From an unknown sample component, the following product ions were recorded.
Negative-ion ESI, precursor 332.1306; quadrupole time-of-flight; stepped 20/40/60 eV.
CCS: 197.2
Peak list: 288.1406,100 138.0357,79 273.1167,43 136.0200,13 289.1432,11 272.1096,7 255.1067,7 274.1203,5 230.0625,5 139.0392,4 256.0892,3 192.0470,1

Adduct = [M-H]-
Neutral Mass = 333.1376
Fragments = 288.1406 C17H19FNO2-, 272.1096 C16H15FNO2-, 256.0892 C16H13FO2-, 230.0625 C13H9FNO2-, 138.0357 C7H5FNO-, 136.0200 C7H3FNO-
Neutral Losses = CO2 (carbon dioxide) to 288.1406
Formula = C18H20FNO4
Rdbe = 9
Smiles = COc1ccc(C(NC(=O)C2CC3C=CC2CC3)C(=O)O)cc1F
Name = rac-2-{[(1R,2R,4R)-bicyclo[2.2.2]oct-5-en-2-yl]formamido}-2-(3-fluoro-4-methoxyphenyl)acetic acid
